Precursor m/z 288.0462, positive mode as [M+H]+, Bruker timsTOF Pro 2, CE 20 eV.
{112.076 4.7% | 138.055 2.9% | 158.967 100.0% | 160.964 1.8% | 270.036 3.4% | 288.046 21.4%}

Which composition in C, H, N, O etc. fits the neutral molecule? C12H14ClNO3S
What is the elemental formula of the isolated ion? C12H15ClNO3S+
So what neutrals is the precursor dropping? H2O (water) to 270.036
Annotated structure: Cc1csc(C(=O)N2CC(C)C(C(=O)O)C2)c1Cl
